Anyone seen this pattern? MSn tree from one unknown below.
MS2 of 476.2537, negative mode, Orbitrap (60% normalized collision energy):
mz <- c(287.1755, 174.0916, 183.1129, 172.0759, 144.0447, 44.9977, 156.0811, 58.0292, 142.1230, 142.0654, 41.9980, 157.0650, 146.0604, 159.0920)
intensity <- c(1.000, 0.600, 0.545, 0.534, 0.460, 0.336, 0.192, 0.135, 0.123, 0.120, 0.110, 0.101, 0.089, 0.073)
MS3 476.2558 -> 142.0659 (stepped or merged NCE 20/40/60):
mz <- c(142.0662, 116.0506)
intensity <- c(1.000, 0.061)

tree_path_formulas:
C28H34N3O4- -(C18H26N2O4)-> C10H8N-
ADDUCT: [M+HCOO]-
FORMULA: C27H33N3O2
SMILES: CC(C)CCNC(=O)C1(C)CCc2ccccc2C(=O)N1CCc1c[nH]c2ccccc12
